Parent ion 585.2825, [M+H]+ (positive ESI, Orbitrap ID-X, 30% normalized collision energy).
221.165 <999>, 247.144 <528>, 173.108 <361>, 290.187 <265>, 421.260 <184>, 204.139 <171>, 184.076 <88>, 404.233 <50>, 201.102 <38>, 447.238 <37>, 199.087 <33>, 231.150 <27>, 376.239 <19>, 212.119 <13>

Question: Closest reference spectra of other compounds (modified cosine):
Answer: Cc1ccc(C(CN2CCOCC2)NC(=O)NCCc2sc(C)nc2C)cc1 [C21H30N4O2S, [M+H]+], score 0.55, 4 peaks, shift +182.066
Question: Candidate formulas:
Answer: C31H42FN4O2PS (+0.4 ppm), C32H36N6O5 (+0.9 ppm), C26H46FO11P (-1.6 ppm), C23H43Cl2FN8O4 (-2.8 ppm); 236 CHNOPSFCl formulas within 5 ppm
Question: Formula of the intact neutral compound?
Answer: C32H36N6O5
Question: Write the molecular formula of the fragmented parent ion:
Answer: C32H37N6O5+
Question: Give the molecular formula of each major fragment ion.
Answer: 421.260 C25H33N4O2+; 290.187 C16H24N3O2+; 247.144 C14H19N2O2+; 221.165 C13H21N2O+; 173.108 C11H13N2+
Question: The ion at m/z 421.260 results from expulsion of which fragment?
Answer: C7H4N2O3
Question: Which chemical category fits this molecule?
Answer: Amino acids, peptides, and analogues
Question: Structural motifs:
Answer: amide; methoxy; nitro; urea; benzene ring; pyridine; indole
Question: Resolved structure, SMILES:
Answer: COc1ccc(C2(CNC(=O)C(C)(Cc3c[nH]c4ccccc34)NC(=O)Nc3ccc([N+](=O)[O-])cc3)CCCCC2)nc1
